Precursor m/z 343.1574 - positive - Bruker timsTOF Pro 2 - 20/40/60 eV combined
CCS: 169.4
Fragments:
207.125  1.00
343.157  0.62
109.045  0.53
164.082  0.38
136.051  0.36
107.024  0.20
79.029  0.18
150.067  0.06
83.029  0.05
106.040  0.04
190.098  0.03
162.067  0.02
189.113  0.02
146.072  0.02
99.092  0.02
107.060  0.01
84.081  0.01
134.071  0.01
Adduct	[M+H]+
Neutral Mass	342.1492
Formula	C18H19FN4O2
Fragments	207.125 C10H15N4O+, 164.082 C8H10N3O+, 109.045 C7H6F+
Smiles	O=C(Cc1cccc(F)c1)N1CCCN(C(=O)c2cnccn2)CC1
